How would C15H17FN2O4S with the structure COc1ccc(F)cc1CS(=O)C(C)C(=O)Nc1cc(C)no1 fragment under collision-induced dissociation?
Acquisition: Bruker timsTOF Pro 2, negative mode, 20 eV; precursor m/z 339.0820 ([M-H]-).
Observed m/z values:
96.033	2	C4H4N2O-
97.041	68
124.029	5
151.051	3	C7H7N2O2-
153.067	4	C7H9N2O2-
197.044	7	C10H10FOS-
200.026	100	C7H8N2O3S-
Collision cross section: 175.3
